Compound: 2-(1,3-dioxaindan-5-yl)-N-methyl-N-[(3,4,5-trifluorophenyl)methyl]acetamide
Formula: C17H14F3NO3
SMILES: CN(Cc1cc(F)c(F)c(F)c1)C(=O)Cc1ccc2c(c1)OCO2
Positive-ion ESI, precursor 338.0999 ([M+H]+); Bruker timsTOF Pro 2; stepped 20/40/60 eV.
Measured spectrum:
#MZ	relative abundance
77.040	0.05
95.030	0.03
105.034	0.02
119.011	0.03
125.021	0.10
135.045	0.73
145.027	1.00
176.069	0.22
279.064	0.04
338.101	0.48
